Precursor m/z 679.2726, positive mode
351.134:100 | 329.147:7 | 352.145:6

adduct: [2M+Na]+
formula: C18H20N2O4
instrument: Bruker timsTOF Pro 2
collision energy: 40 eV
ccs: 268.3
